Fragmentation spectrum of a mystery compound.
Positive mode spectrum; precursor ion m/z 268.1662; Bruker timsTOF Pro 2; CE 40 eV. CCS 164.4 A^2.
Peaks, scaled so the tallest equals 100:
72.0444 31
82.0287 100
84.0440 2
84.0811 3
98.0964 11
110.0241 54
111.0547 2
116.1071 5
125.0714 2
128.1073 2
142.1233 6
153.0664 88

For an [M+H]+ ion, the uncharged species has mass 268.1662 - 1.0073 = 267.1589 Da.
10 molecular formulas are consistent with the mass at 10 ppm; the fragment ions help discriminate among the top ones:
C10H22FN3O4 -1.9 ppm, 19%
C13H21N3O3 +2.4 ppm, 99%
C11H26NO4P -3.8 ppm, 19%
Scoring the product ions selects C13H21N3O3 (mass error +2.4 ppm, RDBE 5).
Peak-by-peak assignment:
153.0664 C7H9N2O2+, loss of C6H13NO
142.1233 C8H16NO+, loss of C5H6N2O2
116.1071 C6H14NO+, loss of C7H8N2O2
110.0241 C5H4NO2+, loss of C8H18N2O
98.0964 C6H12N+, loss of C7H10N2O3
84.0811 C5H10N+, loss of C8H12N2O3
82.0287 C4H4NO+, loss of C9H18N2O2
72.0444 C3H6NO+, loss of C10H16N2O2
For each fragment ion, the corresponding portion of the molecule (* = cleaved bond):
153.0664 *CCNC(=O)c1cc(C)no1
142.1233 *CCN1CC(C)OC(C)C1
116.1071 *N1CC(C)OC(C)C1
110.0241 *C(=O)c1cc(C)no1
Taken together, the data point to N-[2-(2,6-dimethylmorpholin-4-yl)ethyl]-3-methyl-1,2-oxazole-5-carboxamide (C13H21N3O3; Cc1cc(C(=O)NCCN2CC(C)OC(C)C2)on1).
